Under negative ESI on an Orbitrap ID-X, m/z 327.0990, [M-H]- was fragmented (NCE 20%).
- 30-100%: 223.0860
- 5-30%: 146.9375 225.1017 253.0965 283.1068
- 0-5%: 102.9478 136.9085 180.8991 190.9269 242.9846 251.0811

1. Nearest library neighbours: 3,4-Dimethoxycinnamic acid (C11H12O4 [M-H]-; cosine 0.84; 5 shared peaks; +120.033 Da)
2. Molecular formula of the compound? C17H16N2O5
3. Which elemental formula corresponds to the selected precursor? C17H15N2O5-
4. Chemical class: Naphthyridines
5. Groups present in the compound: carboxylic acid; methoxy; benzene ring; pyridine
6. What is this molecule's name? 8,9-dimethoxy-2,4-dimethyl-5-oxo-5,6-dihydrobenzo[c][2,7]naphthyridine-1-carboxylic acid
7. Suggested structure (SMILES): COc1cc2nc(O)c3c(C)nc(C)c(C(=O)O)c3c2cc1OC
